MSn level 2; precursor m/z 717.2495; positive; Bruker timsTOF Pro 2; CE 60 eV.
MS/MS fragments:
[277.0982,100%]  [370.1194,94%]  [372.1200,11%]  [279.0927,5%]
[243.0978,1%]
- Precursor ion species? [2M+Na]+
- Deduce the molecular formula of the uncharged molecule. C17H21N3O3S
- Predicted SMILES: CC(c1cccc(N2CCCS2(=O)=O)c1)N(C)C(=O)c1ccc[nH]1
